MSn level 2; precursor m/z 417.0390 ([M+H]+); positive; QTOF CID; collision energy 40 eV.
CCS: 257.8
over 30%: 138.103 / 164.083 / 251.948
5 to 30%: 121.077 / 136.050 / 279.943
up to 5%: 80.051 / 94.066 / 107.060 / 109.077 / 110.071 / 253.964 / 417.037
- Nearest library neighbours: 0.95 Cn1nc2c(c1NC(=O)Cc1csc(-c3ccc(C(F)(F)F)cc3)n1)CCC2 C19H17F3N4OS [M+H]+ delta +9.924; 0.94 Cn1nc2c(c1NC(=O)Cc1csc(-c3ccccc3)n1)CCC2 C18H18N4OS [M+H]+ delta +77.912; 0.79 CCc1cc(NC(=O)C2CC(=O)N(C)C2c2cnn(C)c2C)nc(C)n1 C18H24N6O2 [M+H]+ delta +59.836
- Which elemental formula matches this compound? C18H17BrN4OS
- Formula, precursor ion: C18H18BrN4OS+
- What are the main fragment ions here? 251.948 C10H7BrNS+; 164.083 C8H10N3O+; 138.103 C7H12N3+
- Tentative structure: Cn1nc2c(c1NC(=O)Cc1csc(-c3cccc(Br)c3)n1)CCC2
